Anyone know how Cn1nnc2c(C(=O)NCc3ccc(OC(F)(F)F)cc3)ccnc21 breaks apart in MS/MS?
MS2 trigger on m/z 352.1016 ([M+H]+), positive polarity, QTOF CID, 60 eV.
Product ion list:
{175.037 | 100 / 127.036 | 4 / 109.045 | 71 / 83.029 | 13 / 68.995 | 13}
CCS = 182.1
